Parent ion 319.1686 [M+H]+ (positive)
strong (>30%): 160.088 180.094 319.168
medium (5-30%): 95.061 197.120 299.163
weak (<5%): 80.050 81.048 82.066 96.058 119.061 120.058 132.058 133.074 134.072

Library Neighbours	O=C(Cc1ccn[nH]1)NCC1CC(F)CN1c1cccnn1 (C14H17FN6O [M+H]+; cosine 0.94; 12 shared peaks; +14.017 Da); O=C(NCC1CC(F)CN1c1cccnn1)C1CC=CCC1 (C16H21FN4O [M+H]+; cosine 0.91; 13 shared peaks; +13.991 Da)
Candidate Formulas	C15H19FN6O (+2.8 ppm), C16H27ClO4 (+4.8 ppm), C12H25F3N2O2S (+7.7 ppm); 33 CHNOPSFCl formulas within 10 ppm
Formula	C15H19FN6O
Groups	amide, pyrrolidine, pyrazole
Smiles	Cn1cc(CC(=O)NCC2CC(F)CN2c2cccnn2)cn1
Instrument	Bruker timsTOF Pro 2
Collision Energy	stepped 20/40/60 eV
Ccs	173.8
